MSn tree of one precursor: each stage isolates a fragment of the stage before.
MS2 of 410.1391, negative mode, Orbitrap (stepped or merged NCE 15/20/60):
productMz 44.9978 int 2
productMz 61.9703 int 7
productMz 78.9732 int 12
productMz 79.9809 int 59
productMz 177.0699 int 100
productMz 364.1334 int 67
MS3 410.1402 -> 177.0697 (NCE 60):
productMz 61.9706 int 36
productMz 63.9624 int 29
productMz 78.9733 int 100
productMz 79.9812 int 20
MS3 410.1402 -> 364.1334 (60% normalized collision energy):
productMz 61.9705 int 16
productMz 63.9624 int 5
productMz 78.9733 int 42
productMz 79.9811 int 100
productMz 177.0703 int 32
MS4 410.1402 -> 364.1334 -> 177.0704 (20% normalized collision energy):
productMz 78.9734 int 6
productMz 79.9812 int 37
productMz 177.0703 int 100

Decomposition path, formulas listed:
C18H24N3O6S- -(C12H11NO4)-> C6H13N2O2S-
C18H24N3O6S- -(CH2O2)-> C17H22N3O4S- -(C11H9NO2)-> C6H13N2O2S-
Adduct: [M+HCOO]-
Formula: C17H23N3O4S
Smiles: Cc1oc2ccccc2c1CNC(=O)N1CCC(CS(N)(=O)=O)CC1
